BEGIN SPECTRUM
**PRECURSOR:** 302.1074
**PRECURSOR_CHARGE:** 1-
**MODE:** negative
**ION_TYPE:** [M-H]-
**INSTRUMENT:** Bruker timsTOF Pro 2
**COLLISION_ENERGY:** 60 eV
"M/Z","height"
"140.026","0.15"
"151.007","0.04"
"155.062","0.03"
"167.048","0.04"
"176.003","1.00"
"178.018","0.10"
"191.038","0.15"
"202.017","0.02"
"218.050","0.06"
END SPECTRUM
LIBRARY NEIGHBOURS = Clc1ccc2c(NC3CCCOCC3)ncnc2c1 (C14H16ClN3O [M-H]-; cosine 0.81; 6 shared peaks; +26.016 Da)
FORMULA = C16H18ClN3O
SMILES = Clc1ccc2c(NCC3CC4(CCOC4)C3)ncnc2c1
